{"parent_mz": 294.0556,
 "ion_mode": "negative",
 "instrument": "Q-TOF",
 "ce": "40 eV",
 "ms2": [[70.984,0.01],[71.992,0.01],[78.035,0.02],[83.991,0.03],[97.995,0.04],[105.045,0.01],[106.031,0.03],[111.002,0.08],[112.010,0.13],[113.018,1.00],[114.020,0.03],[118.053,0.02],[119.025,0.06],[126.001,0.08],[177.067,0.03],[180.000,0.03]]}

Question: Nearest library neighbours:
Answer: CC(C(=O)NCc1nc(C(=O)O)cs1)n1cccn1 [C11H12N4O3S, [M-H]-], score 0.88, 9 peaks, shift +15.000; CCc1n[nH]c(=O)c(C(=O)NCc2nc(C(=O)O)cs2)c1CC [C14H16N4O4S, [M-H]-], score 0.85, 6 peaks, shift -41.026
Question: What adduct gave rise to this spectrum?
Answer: [M-H]-
Question: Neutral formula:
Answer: C12H13N3O4S
Question: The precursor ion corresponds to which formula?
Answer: C12H12N3O4S-
Question: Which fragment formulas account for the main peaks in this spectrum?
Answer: 126.001 C5H4NOS-; 113.018 C4H5N2S-; 112.010 C4H4N2S-
Question: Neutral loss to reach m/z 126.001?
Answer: C7H8N2O3
Question: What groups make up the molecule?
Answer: carboxylic acid, amide, thiazole
Question: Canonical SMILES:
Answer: CCc1noc(C)c1C(=O)NCc1nc(C(=O)O)cs1
